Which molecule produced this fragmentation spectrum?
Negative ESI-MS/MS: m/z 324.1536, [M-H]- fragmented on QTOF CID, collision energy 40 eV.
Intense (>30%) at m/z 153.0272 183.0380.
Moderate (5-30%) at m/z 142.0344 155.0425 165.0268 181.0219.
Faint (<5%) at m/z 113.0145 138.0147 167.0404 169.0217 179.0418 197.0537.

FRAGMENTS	183.0380 C8H5F2N2O-; 155.0425 C7H5F2N2-; 153.0272 C7H3F2N2-
FORMULA	C16H21F2N3O2
RDBE	7
GROUPS	amide, aniline nitrogen, benzene ring, piperidine, aryl fluoride
SMILES	CC(=O)Nc1cc(F)c(F)cc1NCC(=O)N1CCCC(C)C1
NAME	N-(4,5-difluoro-2-{[2-(3-methylpiperidin-1-yl)-2-oxoethyl]amino}phenyl)acetamide
